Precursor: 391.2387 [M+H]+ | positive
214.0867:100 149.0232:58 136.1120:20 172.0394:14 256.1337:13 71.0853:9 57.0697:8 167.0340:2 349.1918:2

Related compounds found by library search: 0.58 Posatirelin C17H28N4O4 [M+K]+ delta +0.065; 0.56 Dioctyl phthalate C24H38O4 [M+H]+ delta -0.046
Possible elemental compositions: C12H29F3N8O3 (-0.1 ppm), C25H30N2O2 (+1.8 ppm), C17H31F5N2O2 (+2.2 ppm), C15H31FN8OS (-2.9 ppm); 23 CHNOPSFCl formulas within 5 ppm
Formula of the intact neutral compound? C25H30N2O2
Ontology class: Cinnamic acids and derivatives / Hydroxycinnamic acids and derivatives
Putative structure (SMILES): CC(C)c1cc(C=C(C#N)C(=O)NCCCc2ccccc2)cc(C(C)C)c1O
Instrument: Orbitrap ID-X
CE: 30% (normalized)
